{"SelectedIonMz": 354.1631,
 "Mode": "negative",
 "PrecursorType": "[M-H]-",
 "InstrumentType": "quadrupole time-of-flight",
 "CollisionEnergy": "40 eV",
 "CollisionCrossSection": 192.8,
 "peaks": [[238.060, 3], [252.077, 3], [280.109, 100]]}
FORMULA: C20H22FN3O2
FRAGMENTS: 280.109 C16H14N3O2-; 252.077 C14H10N3O2-; 238.060 C13H8N3O2-
GROUPS: amide, aniline nitrogen, benzene ring, pyridine, pyrrolidine, aryl fluoride
SMILES: C1CCN(c2cccc(F)c2NC(=O)c2ccnc(OC3CCC3)c2)C1
